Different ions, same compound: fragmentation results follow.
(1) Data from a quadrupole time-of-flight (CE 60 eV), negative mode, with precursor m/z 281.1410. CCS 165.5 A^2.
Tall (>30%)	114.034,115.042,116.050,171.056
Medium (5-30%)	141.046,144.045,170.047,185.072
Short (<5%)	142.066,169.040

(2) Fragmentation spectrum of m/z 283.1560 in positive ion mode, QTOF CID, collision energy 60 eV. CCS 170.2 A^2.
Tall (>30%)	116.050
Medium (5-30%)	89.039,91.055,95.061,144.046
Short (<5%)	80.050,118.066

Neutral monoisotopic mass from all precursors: 282.1483 from 281.1410 as [M-H]-, 282.1487 from 283.1560 as [M+H]+.
Molecular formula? C16H18N4O. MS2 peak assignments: from the [M+H]+ precursor, 144.046 C9H6NO+; 118.066 C8H8N+; 116.050 C8H6N+; 95.061 C5H7N2+. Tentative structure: Cn1cc(CCCNC(=O)c2ccc3cc[nH]c3c2)cn1.
